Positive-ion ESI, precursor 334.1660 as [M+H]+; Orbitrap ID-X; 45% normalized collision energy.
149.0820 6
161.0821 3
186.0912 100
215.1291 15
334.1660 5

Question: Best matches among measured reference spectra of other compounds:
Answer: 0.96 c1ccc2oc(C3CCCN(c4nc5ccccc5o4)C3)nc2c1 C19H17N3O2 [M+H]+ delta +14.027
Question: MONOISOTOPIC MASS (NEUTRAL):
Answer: 333.1590
Question: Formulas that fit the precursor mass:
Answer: C13H26F3NO3S (+0.5 ppm), C19H19N5O (-0.7 ppm), C11H23N7O3S (+1.2 ppm), C10H25ClFN5O4 (+2.4 ppm); 17 CHNOPSFCl formulas within 5 ppm
Question: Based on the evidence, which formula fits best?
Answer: C19H19N5O
Question: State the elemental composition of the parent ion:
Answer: C19H20N5O+
Question: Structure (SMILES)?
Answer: Cn1c(N2CCCC(c3nc4ccccc4o3)C2)nc2cccnc21
